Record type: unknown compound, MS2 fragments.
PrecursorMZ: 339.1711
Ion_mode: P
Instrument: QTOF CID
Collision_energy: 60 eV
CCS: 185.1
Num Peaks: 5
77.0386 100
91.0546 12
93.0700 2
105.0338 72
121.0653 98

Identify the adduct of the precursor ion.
[M+H]+
Which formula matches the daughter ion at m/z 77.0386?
C6H5+
Formula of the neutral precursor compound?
C20H22N2O3
2D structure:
COc1ccc(CC(=O)N2CCN(C(=O)c3ccccc3)CC2)cc1
